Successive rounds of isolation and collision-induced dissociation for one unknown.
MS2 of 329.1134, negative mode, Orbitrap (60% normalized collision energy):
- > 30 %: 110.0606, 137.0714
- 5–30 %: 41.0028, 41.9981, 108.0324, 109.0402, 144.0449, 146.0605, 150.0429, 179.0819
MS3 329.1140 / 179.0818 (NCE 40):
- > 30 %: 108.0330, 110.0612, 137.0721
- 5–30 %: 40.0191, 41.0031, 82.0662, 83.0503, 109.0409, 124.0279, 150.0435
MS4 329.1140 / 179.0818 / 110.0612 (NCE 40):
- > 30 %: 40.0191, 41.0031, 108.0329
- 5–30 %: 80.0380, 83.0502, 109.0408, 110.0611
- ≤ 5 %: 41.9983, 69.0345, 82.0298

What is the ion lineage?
C17H17N2O5-, minus C8H6O3 gives C9H11N2O2-, minus C3H3NO gives C6H8NO-
1. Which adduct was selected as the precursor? [M-H]-
2. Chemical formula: C17H18N2O5
3. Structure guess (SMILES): C(C)Cc1nc(C(=O)N2CCOc3ccccc3C2C(=O)O)co1
